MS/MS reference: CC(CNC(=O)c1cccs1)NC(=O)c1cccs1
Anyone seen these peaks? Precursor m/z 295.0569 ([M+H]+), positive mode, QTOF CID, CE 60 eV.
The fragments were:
S (>30%): [110.9907]
M (5-30%): [82.9954 110.0063]
